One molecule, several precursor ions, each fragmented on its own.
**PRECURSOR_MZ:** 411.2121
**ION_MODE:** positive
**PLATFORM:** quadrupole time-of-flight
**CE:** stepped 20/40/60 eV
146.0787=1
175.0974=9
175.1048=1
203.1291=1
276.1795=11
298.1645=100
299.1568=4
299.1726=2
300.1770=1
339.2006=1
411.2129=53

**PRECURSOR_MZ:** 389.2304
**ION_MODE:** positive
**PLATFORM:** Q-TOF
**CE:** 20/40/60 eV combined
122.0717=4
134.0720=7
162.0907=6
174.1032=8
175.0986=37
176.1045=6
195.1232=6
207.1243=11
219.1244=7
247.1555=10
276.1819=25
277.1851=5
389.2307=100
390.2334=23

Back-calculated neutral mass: 388.2229 from 411.2121 as [M+Na]+, 388.2231 from 389.2304 as [M+H]+.
formula	C19H28N6O3
fragments	from the [M+H]+ precursor, 276.1819 C14H22N5O+, 247.1555 C13H19N4O+, 207.1243 C10H15N4O+, 175.0986 C9H11N4+, 174.1032 C10H12N3+
smiles	COCc1cc(CNC2CCN(c3nc(C(=O)N(C)C)nc(C)c3C)C2)no1
